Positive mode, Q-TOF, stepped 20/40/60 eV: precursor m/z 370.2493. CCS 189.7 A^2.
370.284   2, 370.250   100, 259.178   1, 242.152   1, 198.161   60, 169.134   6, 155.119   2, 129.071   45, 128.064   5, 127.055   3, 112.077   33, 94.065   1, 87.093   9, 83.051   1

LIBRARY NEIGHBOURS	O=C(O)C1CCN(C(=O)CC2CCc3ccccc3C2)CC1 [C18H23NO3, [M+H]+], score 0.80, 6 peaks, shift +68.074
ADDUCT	[M+H]+
CANDIDATE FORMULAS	C22H31N3O2 (+1.1 ppm), C17H34F3N3S (-1.4 ppm), C19H35ClF3N (+2.7 ppm); 32 CHNOPSFCl formulas within 10 ppm
FORMULA	C22H31N3O2
SMILES	O=C1CCC(N2CCN(C(=O)CC3CCc4ccccc4C3)CC2)CCN1
